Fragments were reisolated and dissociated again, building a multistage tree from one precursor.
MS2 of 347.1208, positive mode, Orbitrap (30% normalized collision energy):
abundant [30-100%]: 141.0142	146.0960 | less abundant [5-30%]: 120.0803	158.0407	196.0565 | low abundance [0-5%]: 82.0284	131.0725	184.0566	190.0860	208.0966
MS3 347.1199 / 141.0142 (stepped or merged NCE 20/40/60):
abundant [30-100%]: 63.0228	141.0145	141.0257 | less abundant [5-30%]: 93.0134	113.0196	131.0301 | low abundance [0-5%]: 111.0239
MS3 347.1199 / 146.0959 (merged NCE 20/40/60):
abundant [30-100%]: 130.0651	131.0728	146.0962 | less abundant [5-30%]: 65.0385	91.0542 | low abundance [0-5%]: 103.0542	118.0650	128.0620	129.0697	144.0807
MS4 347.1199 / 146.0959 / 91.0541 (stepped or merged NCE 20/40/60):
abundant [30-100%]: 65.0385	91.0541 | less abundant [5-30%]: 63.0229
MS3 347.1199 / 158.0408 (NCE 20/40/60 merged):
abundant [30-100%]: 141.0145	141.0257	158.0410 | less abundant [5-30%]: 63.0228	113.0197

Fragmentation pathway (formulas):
C18H17F2N2O3+, minus C11H14N2O2 gives C7H3F2O+
C18H17F2N2O3+, minus C8H5F2NO3 gives C10H12N+, minus C3H5N gives C7H7+
C18H17F2N2O3+, minus C11H11NO2 gives C7H6F2NO+
Give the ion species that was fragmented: [M+H]+. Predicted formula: C18H16F2N2O3. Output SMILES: Cc1ccc(N2CC(CNC(=O)c3c(F)cccc3F)OC2=O)cc1.
